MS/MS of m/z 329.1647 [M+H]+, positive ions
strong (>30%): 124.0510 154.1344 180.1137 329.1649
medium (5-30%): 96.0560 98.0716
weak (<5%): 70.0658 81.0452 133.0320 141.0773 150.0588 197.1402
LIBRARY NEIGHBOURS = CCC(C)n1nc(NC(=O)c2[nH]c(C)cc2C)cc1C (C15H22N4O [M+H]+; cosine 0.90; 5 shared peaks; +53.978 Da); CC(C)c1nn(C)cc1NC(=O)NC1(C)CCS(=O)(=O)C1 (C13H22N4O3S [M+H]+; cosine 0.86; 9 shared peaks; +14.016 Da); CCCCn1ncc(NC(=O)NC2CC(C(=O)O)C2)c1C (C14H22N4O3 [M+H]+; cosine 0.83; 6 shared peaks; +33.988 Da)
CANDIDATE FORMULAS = C14H24N4O3S (+1.6 ppm), C17H20F4N2 (+3.5 ppm), C10H23F2N6O2P (-4.2 ppm), C11H26Cl2N6O (+8.9 ppm); 43 CHNOPSFCl formulas within 10 ppm
FORMULA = C14H24N4O3S
FRAGMENTS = 180.1137 C9H14N3O+; 154.1344 C8H16N3+; 124.0510 C5H6N3O+
NAME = 3-[1-(butan-2-yl)-5-methyl-1H-pyrazol-3-yl]-1-(3-methyl-1,1-dioxo-1lambda6-thiolan-3-yl)urea
SMILES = CCC(C)n1nc(NC(=O)NC2(C)CCS(=O)(=O)C2)cc1C
INSTRUMENT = Bruker timsTOF Pro 2
COLLISION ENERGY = 20/40/60 eV combined
CCS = 178.3
